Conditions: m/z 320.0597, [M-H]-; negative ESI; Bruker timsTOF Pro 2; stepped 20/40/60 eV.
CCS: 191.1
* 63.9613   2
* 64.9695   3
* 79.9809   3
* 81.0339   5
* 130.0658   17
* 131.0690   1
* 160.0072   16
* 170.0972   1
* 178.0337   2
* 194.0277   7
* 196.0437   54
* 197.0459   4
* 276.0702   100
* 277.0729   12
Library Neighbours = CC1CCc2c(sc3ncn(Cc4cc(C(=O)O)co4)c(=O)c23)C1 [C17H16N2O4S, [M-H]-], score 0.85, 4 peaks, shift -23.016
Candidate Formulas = C13H17F2NO2S2 (+0.3 ppm), C15H15NO5S (-0.4 ppm), C8H13ClFN9S (-5.4 ppm), C17H17Cl2NO (-5.4 ppm), C11H8F5N5O (+6.5 ppm); 69 CHNOPSFCl formulas within 10 ppm
Formula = C15H15NO5S
Fragments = 276.0702 C14H14NO3S-; 196.0437 C9H10NO2S-; 130.0658 C9H8N-
Rdbe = 9
Smiles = Cc1oc(C(=O)O)cc1S(=O)(=O)NC1CCc2ccccc21
